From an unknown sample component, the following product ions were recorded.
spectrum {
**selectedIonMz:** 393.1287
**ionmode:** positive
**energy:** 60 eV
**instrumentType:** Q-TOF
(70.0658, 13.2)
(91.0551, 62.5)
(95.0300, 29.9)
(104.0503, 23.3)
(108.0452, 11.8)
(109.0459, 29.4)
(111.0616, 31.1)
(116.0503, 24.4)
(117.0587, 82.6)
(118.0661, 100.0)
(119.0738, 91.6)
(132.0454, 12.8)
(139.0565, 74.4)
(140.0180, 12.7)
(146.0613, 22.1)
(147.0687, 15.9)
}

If [M+H]+ is correct, the neutral compound is 393.1287 - 1.0073 = 392.1214 Da.
Formula: C19H21FN2O4S, +2.1 ppm, RDBE 10 (one of 161 candidates at 10 ppm).
Sub-formulas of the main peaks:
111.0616 C7H8F+, loss of C12H14N2O4S
109.0459 C7H6F+, loss of C12H16N2O4S; fluorobenzyl
95.0300 C6H4F+, loss of C13H18N2O4S
70.0658 C4H8N+, loss of C15H14FNO4S
Fragment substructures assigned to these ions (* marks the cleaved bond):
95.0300 *c1cccc(F)c1
70.0658 *N(C)C1CC1
Spectrum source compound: CC(Oc1cccc(F)c1)C(=O)Nc1ccc(S(=O)(=O)N(C)C2CC2)cc1, C19H21FN2O4S.
